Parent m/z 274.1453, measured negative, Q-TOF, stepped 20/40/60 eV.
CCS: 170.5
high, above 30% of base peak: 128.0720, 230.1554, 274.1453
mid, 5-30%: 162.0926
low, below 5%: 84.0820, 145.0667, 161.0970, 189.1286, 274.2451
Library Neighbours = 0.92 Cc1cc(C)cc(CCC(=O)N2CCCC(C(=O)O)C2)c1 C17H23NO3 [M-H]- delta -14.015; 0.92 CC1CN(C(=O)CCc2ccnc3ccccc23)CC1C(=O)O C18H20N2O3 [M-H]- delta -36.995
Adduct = [M-H]-
Formula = C16H21NO3
Fragments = 230.1554 C15H20NO-; 162.0926 C10H12NO-; 145.0667 C10H9O-; 128.0720 C6H10NO2-
Smiles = CC(Cc1ccccc1)C(=O)NC(C)(C(=O)O)C1CC1
